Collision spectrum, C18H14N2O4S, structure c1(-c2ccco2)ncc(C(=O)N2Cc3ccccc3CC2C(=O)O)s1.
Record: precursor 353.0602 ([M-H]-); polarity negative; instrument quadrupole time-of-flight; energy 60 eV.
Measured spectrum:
{"moz": [111.9861, 123.9858, 124.9943, 188.0547, 150.0014, 215.0414, 130.0660, 115.0546, 96.9993, 216.0499, 219.0922, 80.9808, 128.0514, 116.0518, 186.0383, 182.0627, 107.9920, 118.0288], "y": [100, 84, 68, 58, 54, 29, 29, 28, 27, 24, 16, 15, 14, 12, 12, 12, 11, 10], "ion": ["C4H2NOS-", "C5H2NOS-", "C5H3NOS-", "", "C7H4NOS-", "C12H9NOS-", "C9H8N-", "C9H7-", "", "", "", "", "C9H6N-", "C8H6N-", "", "", "", ""]}
